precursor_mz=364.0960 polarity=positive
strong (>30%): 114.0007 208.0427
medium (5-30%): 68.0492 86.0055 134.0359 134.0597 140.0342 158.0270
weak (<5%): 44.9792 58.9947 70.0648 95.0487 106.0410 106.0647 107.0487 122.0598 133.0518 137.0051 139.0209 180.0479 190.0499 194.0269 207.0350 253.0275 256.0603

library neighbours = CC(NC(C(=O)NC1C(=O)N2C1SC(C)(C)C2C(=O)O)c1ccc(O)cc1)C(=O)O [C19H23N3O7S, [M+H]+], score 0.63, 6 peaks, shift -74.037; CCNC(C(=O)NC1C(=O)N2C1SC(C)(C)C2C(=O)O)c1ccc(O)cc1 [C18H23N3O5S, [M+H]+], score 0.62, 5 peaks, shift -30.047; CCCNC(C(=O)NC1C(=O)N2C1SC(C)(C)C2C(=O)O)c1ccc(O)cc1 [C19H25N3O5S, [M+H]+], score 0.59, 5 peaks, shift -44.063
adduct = [M+H]+
formula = C16H17N3O5S
precursor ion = C16H18N3O5S+
fragments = 208.0427 C10H10NO2S+, 114.0007 C4H4NOS+, 86.0055 C3H4NS+
class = Lactams / Beta lactams
name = cefadroxil
smiles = c1(O)ccc(C(N)C(=O)NC2C(=O)N3C(C(=O)O)=C(C)CSC23)cc1
instrument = Orbitrap ID-X
collision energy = stepped or merged NCE 15/20/60
